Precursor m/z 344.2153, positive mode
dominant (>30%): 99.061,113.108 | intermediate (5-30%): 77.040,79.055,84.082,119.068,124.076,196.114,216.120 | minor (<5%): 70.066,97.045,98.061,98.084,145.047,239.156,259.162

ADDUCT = [M+H]+
FORMULA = C17H27F2N3O2
FRAGMENTS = 216.120 C11H16F2NO+; 119.068 C6H9F2+; 113.108 C6H13N2+; 99.061 C6H8F+; 84.082 C5H10N+
GROUPS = amide; tertiary amine; piperazine
SMILES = CC(C(=O)NC1CC1)N1CCN(C(=O)C2CCC(F)(F)CC2)CC1
INSTRUMENT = Bruker timsTOF Pro 2
COLLISION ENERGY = 60 eV
CCS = 191.6
